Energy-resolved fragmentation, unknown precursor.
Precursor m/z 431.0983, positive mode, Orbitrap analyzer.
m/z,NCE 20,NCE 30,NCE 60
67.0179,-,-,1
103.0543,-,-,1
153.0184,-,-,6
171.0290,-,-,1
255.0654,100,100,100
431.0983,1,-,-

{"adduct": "[M+H]+", "fragments": "255.0654 C15H11O4+", "formula": "C21H18O10", "np_class": "Shikimates and Phenylpropanoids / Flavonoids / Flavones", "smiles": "C1(O)C(C(=O)O)OC(Oc2cc(O)c3c(=O)cc(-c4ccccc4)oc3c2)C(O)C1O", "name": "Chrysin 7-glucuronide", "main_genus": "Scutellaria"}
